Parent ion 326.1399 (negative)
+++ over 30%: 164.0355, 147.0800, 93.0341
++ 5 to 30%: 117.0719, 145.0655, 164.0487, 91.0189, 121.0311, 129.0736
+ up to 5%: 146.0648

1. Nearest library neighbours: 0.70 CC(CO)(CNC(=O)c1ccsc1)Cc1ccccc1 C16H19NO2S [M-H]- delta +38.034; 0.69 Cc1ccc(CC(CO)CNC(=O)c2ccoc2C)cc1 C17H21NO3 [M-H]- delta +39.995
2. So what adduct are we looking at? [M-H]-
3. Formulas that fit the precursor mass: C19H21NO4 (+0.4 ppm), C11H23ClFN5O3 (-0.5 ppm), C13H27Cl2N3O2 (-2.6 ppm), C14H30ClNOS2 (+4.4 ppm), C17H18FN5O (-7.2 ppm); 40 CHNOPSFCl formulas within 10 ppm
4. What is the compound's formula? C19H21NO4
5. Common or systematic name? N-{3-hydroxy-2-[(4-methylphenyl)methyl]propyl}-1,3-dioxaindane-5-carboxamide
6. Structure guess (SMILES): OCC(CNC(=O)c1ccc2c(c1)OCO2)Cc1ccc(C)cc1
7. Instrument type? Bruker timsTOF Pro 2
8. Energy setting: 40 eV
9. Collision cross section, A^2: 186.8
